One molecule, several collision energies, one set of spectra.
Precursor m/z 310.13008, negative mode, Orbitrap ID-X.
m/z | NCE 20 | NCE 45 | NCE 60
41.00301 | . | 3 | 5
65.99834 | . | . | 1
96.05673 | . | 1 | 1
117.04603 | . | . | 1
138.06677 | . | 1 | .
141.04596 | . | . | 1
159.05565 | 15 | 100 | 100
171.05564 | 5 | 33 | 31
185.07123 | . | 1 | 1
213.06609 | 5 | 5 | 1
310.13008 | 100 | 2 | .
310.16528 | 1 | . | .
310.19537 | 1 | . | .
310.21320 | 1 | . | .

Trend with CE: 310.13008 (C16H16N5O2-) dominant early, 159.05565 (C9H7N2O-) dominant late.
Q: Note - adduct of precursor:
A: [M-H]-
Q: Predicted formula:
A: C16H17N5O2
Q: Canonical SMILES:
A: Cn1cc(NC(=O)CCCc2nc(=O)c3ccccc3[nH]2)cn1
